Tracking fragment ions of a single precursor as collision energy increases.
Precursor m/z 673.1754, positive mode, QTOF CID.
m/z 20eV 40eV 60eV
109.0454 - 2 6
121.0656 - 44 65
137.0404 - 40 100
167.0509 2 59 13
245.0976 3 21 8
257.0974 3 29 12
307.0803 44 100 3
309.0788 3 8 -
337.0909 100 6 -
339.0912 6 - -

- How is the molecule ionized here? [2M+H]+
- Identify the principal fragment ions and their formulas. 337.0909 C17H18FO4S+; 307.0803 C16H16FO3S+
- Which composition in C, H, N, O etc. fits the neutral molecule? C17H17FO4S
- Can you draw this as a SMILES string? COc1cccc(CS(=O)Cc2cc(F)cc3c2OCOC3)c1
